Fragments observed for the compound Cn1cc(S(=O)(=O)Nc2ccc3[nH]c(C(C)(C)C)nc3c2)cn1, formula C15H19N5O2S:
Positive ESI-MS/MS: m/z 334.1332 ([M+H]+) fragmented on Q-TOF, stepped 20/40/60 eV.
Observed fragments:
(132.062 0.03); (133.064 0.03); (147.093 0.05); (159.080 0.07); (173.096 0.07); (174.103 0.56); (189.127 0.80); (334.135 1.00)
